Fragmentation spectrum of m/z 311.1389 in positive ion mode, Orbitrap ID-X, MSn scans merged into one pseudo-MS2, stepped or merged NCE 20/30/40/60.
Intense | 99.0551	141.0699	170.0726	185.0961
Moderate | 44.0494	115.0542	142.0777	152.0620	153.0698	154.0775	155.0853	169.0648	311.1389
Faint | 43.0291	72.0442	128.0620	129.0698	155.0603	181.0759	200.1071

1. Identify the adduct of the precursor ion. [M+H]+
2. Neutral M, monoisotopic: 310.1317
3. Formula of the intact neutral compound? C18H18N2O3
4. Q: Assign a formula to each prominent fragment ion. 185.0961 C13H13O+, 170.0726 C12H10O+, 169.0648 C12H9O+, 154.0775 C12H10+, 153.0698 C12H9+, 152.0620 C12H8+, 141.0699 C11H9+, 99.0551 C4H7N2O+
5. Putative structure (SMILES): COc1ccc2cc(C(C)C(=O)Nc3cc(C)on3)ccc2c1
6. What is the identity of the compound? 2-(6-methoxy-2-naphthyl)-N-(5-methyl-3-isoxazolyl)propanamide
